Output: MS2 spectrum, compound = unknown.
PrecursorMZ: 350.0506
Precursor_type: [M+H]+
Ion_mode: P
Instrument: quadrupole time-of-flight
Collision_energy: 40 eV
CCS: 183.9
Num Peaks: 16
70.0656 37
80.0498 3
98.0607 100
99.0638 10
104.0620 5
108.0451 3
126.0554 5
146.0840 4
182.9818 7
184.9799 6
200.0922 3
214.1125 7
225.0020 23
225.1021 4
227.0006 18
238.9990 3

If [M+H]+ is correct, the neutral compound is 350.0506 - 1.0073 = 349.0433 Da.
Elemental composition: C15H16BrN3O2, +2.1 ppm, RDBE 9.
Taking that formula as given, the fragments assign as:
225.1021 C14H13N2O+, loss of CH4BrNO
225.0020 C9H10BrN2+, loss of C6H7NO2
182.9818 C8H8Br+, loss of C7H9N3O2
146.0840 C9H10N2+, loss of C6H7BrNO2
104.0620 C8H8+, loss of C7H9BrN3O2
98.0607 C5H8NO+, loss of C10H9BrN2O
70.0656 C4H8N+, loss of C11H9BrN2O2
Result: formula C15H16BrN3O2, SMILES Cc1cc(-c2noc(C3CCC(=O)NC3)n2)cc(C)c1Br
